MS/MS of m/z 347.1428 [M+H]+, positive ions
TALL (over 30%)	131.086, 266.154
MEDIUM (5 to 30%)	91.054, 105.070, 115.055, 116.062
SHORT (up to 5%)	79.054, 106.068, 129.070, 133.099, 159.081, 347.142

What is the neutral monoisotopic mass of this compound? 346.1351
Which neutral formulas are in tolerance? C10H24ClFN6O2S (+0.4 ppm), C18H22N2O3S (+1.2 ppm), C18H20ClFN4 (-1.5 ppm), C14H26F3O2PS (+3.5 ppm), C9H27N6O2PS2 (-5.6 ppm); 78 CHNOPSFCl formulas within 10 ppm
What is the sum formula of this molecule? C18H22N2O3S
Assigned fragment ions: 266.154 C18H20NO+; 131.086 C10H11+; 129.070 C10H9+; 116.062 C9H8+; 115.055 C9H7+; 105.070 C8H9+; 91.054 C7H7+
Diagnostic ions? 91.054 = benzyl/tropylium
Which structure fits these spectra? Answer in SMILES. Cc1ccc(CC(C)C(=O)Nc2cccc(CS(N)(=O)=O)c2)cc1
Instrument: Bruker timsTOF Pro 2
Energy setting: stepped 20/40/60 eV
CCS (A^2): 179.3
